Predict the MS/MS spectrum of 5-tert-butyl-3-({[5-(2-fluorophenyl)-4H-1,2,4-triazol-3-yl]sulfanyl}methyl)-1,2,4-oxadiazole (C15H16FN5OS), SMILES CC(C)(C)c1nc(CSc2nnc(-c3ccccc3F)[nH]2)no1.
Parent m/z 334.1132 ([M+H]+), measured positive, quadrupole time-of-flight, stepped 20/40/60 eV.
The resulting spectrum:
abundant | 135.061, 196.035 [C8H7FN3S+], 334.114 [C15H17FN5OS+]
less abundant | 108.055, 115.055, 122.040, 133.045, 134.072, 138.059, 162.103, 164.063 [C8H7FN3+], 195.027
low abundance | 102.034, 109.045 [C7H6F+], 121.033, 136.044, 137.051, 198.031
